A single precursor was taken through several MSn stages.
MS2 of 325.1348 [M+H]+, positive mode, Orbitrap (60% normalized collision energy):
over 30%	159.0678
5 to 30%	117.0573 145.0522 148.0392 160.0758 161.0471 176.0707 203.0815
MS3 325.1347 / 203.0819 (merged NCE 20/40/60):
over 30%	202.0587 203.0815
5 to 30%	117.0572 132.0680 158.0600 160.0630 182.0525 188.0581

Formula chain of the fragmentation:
C19H18FN2O2+, minus C8H7F gives C11H11N2O2+
Formula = C19H17FN2O2
Smiles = COc1ccc2nccc(C(=O)NCCc3ccc(F)cc3)c2c1
Name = N-[2-(4-fluorophenyl)ethyl]-6-methoxyquinoline-4-carboxamide
